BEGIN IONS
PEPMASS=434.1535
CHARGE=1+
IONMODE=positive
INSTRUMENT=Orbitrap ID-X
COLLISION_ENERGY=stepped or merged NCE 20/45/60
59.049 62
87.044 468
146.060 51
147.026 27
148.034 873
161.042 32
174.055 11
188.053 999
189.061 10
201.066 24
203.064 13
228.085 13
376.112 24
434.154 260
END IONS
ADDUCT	[M+H]+
FORMULA	C24H23N3O3S
SMILES	Cc1ccc(-c2csc(Cn3nc(CC4OCCCO4)c4ccccc4c3=O)n2)cc1
NAME	PHT-7.3
